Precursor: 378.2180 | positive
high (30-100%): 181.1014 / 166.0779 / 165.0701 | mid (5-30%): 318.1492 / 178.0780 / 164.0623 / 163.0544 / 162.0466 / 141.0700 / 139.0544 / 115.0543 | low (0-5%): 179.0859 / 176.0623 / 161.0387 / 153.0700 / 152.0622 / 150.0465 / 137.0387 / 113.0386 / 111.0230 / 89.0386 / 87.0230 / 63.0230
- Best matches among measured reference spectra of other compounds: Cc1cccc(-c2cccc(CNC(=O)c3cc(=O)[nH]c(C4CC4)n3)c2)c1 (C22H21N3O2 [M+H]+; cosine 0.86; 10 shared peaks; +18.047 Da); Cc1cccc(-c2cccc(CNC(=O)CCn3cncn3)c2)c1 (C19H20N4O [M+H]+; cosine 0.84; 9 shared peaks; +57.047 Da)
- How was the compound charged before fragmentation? [M+H]+
- Which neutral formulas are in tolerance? C23H27N3O2 (+1.1 ppm), C13H28FN9OS (-3.8 ppm), C22H32ClNO2 (-3.8 ppm); 22 CHNOPSFCl formulas within 5 ppm
- Which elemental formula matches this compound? C23H27N3O2
- Which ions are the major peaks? 318.1492 C21H20NO2+, 181.1014 C14H13+, 178.0780 C14H10+, 166.0779 C13H10+, 165.0701 C13H9+, 164.0623 C13H8+, 163.0544 C13H7+, 162.0466 C13H6+
- Interpret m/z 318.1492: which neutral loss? C2H8N2
- Substructures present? methoxy, primary amine, secondary amine, benzene ring, pyridine
- Structure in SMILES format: COc1nc(OCc2cccc(-c3ccccc3)c2C)ccc1CNCCN
- Instrument: Orbitrap ID-X, MSn scans merged into one pseudo-MS2
- Which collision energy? NCE 15/20/40/60 merged
